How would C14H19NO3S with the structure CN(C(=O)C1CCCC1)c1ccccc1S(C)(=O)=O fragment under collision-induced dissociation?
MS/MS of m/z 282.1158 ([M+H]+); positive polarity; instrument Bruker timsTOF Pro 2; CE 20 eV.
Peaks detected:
m/z       Abund     Annotation
-----------------------------
69.070    0.12      C5H9+
97.065    0.29      C6H9O+
186.059   1.00      C8H12NO2S+
